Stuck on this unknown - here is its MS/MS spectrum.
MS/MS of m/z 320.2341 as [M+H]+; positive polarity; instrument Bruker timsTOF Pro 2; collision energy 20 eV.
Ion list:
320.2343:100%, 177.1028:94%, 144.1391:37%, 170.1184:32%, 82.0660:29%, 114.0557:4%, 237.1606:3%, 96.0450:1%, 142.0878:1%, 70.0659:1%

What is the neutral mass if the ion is [M+H]+? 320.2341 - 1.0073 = 319.2268 Da.
My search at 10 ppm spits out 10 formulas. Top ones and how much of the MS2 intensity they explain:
C15H30FN3O3 -0.9 ppm, 51%
C18H29N3O2 +2.7 ppm, 100%
C13H30ClN7 +5.3 ppm, 63%
Discriminating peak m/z 144.1391: C18H29N3O2 explains as C8H18NO+; C13H30ClN7 has no candidate.
Final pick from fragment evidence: C18H29N3O2, at +2.7 ppm, RDBE 6.
Consistent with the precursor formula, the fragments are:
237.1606 C13H21N2O2+, loss of C5H9N
177.1028 C10H13N2O+, loss of C8H17NO
170.1184 C9H16NO2+, loss of C9H14N2
144.1391 C8H18NO+, loss of C10H12N2O
114.0557 C5H8NO2+, loss of C13H22N2
82.0660 C5H8N+, loss of C13H22N2O2
So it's CC(C)COC1CCN(C(=O)c2cccn2C2CCNCC2)C1, which fits C18H29N3O2.
